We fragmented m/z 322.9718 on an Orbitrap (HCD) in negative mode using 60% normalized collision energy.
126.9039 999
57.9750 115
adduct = [M-H]-
formula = C9H13IN2OS
groups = thioether, pyrimidine
smiles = CCCCSc1nc(=O)c(I)c(C)[nH]1
